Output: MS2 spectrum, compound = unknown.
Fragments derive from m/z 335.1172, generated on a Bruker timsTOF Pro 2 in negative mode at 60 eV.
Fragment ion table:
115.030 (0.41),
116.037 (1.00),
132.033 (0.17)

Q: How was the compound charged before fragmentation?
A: [M-H]-
Q: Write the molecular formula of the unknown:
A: C15H20N4O3S
Q: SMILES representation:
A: c1ccnc2[nH]cc(S(=O)(=O)N3CCNC(=O)C3CC(C)C)c12
